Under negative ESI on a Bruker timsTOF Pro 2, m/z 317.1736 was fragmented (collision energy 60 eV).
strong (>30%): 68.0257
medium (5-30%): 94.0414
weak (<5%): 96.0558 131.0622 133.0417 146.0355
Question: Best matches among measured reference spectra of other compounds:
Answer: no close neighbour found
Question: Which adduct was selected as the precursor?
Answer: [M-H]-
Question: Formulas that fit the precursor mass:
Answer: C15H22N6O2 (+1.4 ppm), C12H23FN6O3 (-2.2 ppm), C10H22F4N6O (+5.5 ppm); 25 CHNOPSFCl formulas within 10 ppm
Question: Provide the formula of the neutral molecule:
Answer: C15H22N6O2
Question: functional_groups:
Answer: amide; pyrazole
Question: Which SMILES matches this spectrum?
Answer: C1CCC(NC(=O)C(C)n2cncn2)C(c2cnn(CC)c2)O1
Question: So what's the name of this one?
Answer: N-[(2R,3S)-2-(1-ethyl-1H-pyrazol-4-yl)oxan-3-yl]-2-(1H-1,2,4-triazol-1-yl)propanamide
